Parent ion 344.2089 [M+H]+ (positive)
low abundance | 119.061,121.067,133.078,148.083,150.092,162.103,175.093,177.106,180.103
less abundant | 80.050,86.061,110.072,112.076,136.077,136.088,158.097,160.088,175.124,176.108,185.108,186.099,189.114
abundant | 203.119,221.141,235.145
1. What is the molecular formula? C18H25N5O2
2. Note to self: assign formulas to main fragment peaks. 235.145 C13H19N2O2+; 221.141 C11H17N4O+; 203.119 C12H15N2O+
3. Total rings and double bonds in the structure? 9
4. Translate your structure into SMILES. COC1CC(c2nc(C3CC3)n[nH]2)N(Cc2noc3c2CCCC3)C1
5. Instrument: Bruker timsTOF Pro 2
6. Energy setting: 40 eV
7. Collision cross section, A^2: 187.3
